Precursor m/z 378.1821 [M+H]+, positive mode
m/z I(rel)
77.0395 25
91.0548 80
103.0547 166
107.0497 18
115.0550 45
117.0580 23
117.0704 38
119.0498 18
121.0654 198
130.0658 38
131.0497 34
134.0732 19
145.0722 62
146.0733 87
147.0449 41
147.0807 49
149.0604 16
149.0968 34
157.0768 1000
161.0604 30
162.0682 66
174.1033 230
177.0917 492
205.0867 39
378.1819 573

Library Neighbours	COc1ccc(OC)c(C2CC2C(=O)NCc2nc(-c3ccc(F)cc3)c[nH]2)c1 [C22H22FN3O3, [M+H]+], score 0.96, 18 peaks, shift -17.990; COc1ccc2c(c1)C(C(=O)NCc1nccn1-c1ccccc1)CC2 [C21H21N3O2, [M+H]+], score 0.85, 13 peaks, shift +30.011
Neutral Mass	377.1739
Formula	C22H23N3O3
Fragments	177.0917 C11H13O2+, 174.1033 C10H12N3+, 157.0768 C10H9N2+
Smiles	COc1ccc(OC)c(C2CC2C(=O)NCc2ncc(-c3ccccc3)[nH]2)c1
Instrument	Bruker timsTOF Pro 2
Collision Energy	stepped 20/40/60 eV
Ccs	200.5
